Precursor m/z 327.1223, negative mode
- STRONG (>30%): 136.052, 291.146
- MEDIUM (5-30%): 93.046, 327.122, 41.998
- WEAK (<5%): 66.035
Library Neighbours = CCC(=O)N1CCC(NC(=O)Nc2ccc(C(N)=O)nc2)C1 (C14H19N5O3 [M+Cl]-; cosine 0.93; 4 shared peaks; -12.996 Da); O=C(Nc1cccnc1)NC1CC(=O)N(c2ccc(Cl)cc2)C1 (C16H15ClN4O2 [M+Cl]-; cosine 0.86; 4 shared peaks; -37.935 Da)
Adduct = [M+Cl]-
Formula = C14H20N4O3
Smiles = CC1(C)CC(NC(=O)Nc2ccc(C(N)=O)nc2)CCO1
Instrument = Orbitrap ID-X, MSn scans merged into one pseudo-MS2
Collision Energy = NCE 15/20/40/60 merged
